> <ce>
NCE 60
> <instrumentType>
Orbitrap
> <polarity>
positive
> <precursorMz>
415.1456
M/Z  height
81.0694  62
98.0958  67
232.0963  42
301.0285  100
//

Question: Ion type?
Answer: [M+H]+
Question: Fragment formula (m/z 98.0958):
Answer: C6H12N+
Question: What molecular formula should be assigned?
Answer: C17H20F6N2O3
Question: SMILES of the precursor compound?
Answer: O=C(NCC1CCCCN1)c1cc(OCC(F)(F)F)ccc1OCC(F)(F)F
Question: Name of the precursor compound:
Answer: flecainide
